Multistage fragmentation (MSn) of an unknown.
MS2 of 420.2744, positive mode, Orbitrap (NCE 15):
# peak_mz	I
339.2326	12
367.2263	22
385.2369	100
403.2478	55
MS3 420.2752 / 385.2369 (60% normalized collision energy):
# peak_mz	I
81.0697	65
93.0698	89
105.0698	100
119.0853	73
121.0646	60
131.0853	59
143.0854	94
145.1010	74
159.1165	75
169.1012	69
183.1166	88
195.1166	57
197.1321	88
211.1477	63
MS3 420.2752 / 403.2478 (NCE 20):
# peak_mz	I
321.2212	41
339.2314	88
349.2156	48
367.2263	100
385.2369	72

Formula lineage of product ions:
C24H38NO5+, minus H5NO gives C24H33O4+
C24H38NO5+, minus H3N gives C24H35O5+
adduct: [M+NH4]+
formula: C24H34O5
class: Steroids and steroid derivatives / Bile acids, alcohols and derivatives
smiles: CC(CCC(=O)O)C1CCC2C3C(=O)CC4CC(=O)CCC4(C)C3CC(=O)C12C
name: dehydrocholic acid
